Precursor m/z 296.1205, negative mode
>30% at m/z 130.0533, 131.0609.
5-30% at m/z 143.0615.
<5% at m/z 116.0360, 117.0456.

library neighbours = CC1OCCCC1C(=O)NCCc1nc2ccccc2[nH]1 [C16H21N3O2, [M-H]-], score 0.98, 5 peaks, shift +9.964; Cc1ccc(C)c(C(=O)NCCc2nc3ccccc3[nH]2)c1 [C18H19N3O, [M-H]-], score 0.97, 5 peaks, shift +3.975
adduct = [M-H]-
formula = C17H16FN3O
precursor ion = C17H15FN3O-
smiles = Cc1ccc(C(=O)NCCc2nc3ccccc3[nH]2)cc1F
instrument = Bruker timsTOF Pro 2
collision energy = 60 eV
ccs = 193.9
